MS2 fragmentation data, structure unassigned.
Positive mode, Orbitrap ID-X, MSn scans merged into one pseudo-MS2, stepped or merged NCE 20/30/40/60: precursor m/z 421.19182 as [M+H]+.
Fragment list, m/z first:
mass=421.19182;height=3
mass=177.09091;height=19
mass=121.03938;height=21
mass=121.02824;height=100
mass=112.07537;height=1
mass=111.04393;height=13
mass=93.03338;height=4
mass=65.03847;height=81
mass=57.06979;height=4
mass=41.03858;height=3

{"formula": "C20H28N4O4S", "groups": "amide, sulfonamide, benzene ring, imidazole", "smiles": "CCCCOc1ccc(C(=O)N2CCCN(S(=O)(=O)c3cn(C)cn3)CC2)cc1"}
